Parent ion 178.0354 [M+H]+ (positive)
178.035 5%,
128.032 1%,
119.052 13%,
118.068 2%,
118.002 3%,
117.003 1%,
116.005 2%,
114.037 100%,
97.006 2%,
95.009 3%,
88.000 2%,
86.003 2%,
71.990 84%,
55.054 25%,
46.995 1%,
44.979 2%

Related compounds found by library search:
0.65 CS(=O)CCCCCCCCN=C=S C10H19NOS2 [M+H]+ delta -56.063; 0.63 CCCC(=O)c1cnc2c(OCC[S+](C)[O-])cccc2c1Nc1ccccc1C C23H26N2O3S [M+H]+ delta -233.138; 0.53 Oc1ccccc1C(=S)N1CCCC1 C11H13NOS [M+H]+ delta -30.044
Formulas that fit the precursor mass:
C6H11NOS2 (-0.5 ppm), C6H3N5O2 (-3.1 ppm), C5H7NO6 (+4.4 ppm)
So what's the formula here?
C6H11NOS2
Compound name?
4-Methylsulfinylbutyl isothiocyanate
Propose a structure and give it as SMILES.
C[S+]([O-])CCCCN=C=S
Known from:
Brassica oleracea, Raphanus sativus, Arabidopsis thaliana
Which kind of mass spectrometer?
Orbitrap ID-X
Which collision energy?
stepped or merged NCE 15/20/60
